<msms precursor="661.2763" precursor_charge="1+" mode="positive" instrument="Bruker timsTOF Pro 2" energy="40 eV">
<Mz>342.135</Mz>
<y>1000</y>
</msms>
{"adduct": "[2M+Na]+", "neutral_mass": "319.1445", "formula": "C15H18FN5O2", "precursor_ion": "C30H36F2N10NaO4+"}
